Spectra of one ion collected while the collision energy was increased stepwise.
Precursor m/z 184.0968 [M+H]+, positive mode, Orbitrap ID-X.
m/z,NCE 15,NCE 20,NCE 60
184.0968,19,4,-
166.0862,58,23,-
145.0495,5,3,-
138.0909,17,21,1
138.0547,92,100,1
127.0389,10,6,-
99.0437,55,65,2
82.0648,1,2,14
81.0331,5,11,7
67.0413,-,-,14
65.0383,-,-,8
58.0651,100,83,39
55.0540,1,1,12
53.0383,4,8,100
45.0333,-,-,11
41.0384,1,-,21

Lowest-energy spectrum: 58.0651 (C3H8N+) on top. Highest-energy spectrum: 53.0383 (C4H5+) on top.
fragments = 166.0862 C9H12NO2+, 138.0909 C8H12NO+, 138.0547 C7H8NO2+, 127.0389 C6H7O3+, 99.0437 C5H7O2+, 82.0648 C5H8N+, 81.0331 C5H5O+, 67.0413 C4H5N+
formula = C9H13NO3
name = 1-(cyclopropylcarbamoyl)cyclobutane-1-carboxylic acid
smiles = O=C(O)C1(C(=O)NC2CC2)CCC1
